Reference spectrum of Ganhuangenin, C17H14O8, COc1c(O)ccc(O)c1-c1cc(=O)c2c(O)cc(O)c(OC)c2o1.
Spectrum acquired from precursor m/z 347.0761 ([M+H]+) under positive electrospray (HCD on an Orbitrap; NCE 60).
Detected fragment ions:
• 150.031 → 770 C8H6O3+
• 153.018 → 132 C7H5O4+
• 155.034 → 125
• 169.013 → 755
• 181.013 → 192
• 183.029 → 134
• 194.021 → 181 C9H6O5+
• 261.039 → 169
• 286.047 → 243 C15H10O6+
• 289.034 → 999 C14H9O7+
• 314.042 → 492 C16H10O7+
• 317.029 → 366 C15H9O8+
